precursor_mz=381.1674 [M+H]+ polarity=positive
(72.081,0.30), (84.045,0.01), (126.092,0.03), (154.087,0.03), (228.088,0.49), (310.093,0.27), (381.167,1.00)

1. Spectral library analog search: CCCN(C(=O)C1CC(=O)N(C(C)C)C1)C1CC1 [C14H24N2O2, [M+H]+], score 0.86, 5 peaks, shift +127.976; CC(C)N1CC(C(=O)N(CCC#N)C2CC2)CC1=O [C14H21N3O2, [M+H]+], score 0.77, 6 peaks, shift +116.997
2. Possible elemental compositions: C12H26ClN8O2P (-1.0 ppm), C19H20N6O3 (+1.1 ppm), C19H23ClF2N4 (+5.8 ppm), C16H30Cl2N4S (+8.7 ppm); 104 CHNOPSFCl formulas within 10 ppm
3. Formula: C19H20N6O3
4. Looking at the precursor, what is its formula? C19H21N6O3+
5. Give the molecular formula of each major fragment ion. 310.093 C15H12N5O3+, 228.088 C11H10N5O+, 154.087 C8H12NO2+, 126.092 C7H12NO+, 72.081 C4H10N+
6. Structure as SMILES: c1(NC(=O)C2CC(=O)N(CCC)C2)ccc(-n2ncc3c(=O)[nH]cnc32)cc1
7. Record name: 5-oxo-N-(4-{4-oxo-1H,4H,5H-pyrazolo[3,4-d]pyrimidin-1-yl}phenyl)-1-propylpyrrolidine-3-carboxamide
8. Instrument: Bruker timsTOF Pro 2
9. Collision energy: 20 eV
10. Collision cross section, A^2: 189.6
